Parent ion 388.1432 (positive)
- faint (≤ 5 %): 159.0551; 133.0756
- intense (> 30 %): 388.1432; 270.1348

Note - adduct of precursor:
[M+H]+
Which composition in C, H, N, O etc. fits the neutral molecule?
C18H21N5O3S
Proposed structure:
Cc1nn(C2CCS(=O)(=O)C2)c(C)c1NC(=O)c1ccc2c(c1)ncn2C
Instrument:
Orbitrap ID-X
Energy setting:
NCE 20
